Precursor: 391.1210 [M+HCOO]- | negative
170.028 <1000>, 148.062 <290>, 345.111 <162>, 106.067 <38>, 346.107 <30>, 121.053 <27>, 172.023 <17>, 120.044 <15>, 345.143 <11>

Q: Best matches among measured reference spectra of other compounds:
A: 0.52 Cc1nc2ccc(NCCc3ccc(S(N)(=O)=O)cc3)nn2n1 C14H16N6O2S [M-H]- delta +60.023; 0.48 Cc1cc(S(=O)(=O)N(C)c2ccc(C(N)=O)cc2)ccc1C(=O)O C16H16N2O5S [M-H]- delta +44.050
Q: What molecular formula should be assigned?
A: C15H18N6O2S
Q: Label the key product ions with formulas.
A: 345.111 C15H17N6O2S-, 170.028 C7H8NO2S-, 148.062 C6H6N5-
Q: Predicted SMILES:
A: Cc1ccc(S(=O)(=O)NCCNc2ccc3nc(C)nn3n2)cc1
Q: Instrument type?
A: Bruker timsTOF Pro 2
Q: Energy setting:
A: 40 eV
Q: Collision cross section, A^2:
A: 179.9
